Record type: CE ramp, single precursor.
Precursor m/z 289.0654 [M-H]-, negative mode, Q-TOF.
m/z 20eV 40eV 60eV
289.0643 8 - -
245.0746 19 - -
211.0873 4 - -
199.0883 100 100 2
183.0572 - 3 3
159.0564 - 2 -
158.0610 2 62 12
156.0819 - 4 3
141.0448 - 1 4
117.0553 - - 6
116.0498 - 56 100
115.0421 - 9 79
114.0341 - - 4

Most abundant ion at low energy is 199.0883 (C12H11N2O-); at high energy it is 116.0498 (C8H6N-).
formula: C14H14N2O3S
smiles: O=C(NC1(C(=O)O)CCSC1)c1cccc2[nH]ccc12
name: 3-(1H-indole-4-amido)thiolane-3-carboxylic acid
